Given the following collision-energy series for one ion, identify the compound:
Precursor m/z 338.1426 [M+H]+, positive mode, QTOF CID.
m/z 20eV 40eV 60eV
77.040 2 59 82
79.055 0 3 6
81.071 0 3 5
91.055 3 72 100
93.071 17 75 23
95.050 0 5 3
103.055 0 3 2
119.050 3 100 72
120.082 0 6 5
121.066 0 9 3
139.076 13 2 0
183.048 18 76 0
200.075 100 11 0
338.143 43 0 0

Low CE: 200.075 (C9H14NO2S+) most intense. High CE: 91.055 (C7H7+) most intense.
Q: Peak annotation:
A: 200.075 C9H14NO2S+, 183.048 C9H11O2S+, 139.076 C8H11O2+, 119.050 C8H7O+, 93.071 C7H9+, 91.055 C7H7+, 77.040 C6H5+
Q: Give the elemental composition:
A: C17H23NO4S
Q: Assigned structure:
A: c1(CNC(=O)C2CC23CCOCC3)ccccc1CS(C)(=O)=O
